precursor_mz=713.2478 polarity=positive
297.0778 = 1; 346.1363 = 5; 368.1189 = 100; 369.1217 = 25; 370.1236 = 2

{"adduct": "[2M+Na]+", "formula": "C18H17F2N3O2", "instrument": "Bruker timsTOF Pro 2", "collision_energy": "stepped 20/40/60 eV", "ccs": "253.7"}
